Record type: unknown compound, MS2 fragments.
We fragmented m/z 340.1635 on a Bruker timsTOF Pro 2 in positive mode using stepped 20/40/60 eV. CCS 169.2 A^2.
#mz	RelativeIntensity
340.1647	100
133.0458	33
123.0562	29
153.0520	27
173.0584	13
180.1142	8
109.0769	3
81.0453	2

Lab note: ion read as [M+H]+, so M = 340.1635 - 1.0073 = 339.1562 Da.
Of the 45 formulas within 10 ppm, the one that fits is C17H20F3N3O (+1.1 ppm, RDBE 8).
Product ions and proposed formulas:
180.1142 C9H14N3O+, loss of C8H7F3
173.0584 C9H8F3+, loss of C8H13N3O
123.0562 C6H7N2O+, loss of C11H14F3N
Suggested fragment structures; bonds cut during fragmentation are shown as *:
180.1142 *CN(CC)C(=O)c1cc(C)nn1C
173.0584 *CCc1ccc(C(F)(F)F)cc1
123.0562 *C(=O)c1cc(C)nn1C
Taken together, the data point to CCN(CCc1ccc(C(F)(F)F)cc1)C(=O)c1cc(C)nn1C (C17H20F3N3O).
